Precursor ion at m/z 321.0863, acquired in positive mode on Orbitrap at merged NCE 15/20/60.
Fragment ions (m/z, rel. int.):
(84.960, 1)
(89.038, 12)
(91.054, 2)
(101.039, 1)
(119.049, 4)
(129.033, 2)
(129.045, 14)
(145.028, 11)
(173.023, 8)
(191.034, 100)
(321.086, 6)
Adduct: [M+H]+
Formula: C18H12N2O4
Smiles: COc1ccc(-c2noc(-c3cc4ccccc4oc3=O)n2)cc1
